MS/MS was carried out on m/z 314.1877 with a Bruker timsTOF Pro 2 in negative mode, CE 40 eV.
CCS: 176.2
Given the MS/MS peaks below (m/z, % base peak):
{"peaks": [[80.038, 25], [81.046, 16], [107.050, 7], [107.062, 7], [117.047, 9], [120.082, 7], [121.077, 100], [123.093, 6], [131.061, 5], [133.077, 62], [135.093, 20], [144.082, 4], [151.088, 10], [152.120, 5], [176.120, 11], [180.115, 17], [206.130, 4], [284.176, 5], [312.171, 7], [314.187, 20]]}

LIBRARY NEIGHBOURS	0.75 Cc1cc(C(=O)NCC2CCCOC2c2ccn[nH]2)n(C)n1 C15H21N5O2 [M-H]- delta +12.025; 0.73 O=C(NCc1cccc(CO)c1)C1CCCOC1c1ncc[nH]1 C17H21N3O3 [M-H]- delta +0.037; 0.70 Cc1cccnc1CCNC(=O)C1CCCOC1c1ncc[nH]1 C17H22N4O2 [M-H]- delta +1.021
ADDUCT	[M-H]-
NEUTRAL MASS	315.1947
CANDIDATE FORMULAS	C9H27FN7O2P (+0.6 ppm), C18H25N3O2 (+0.9 ppm), C16H30NO3P (-4.3 ppm), C13H25F4N3O (+5.1 ppm); 18 CHNOPSFCl formulas within 10 ppm
FORMULA	C18H25N3O2
SMILES	CC(NCC1CCCOC1c1ccn[nH]1)c1cccc(CO)c1
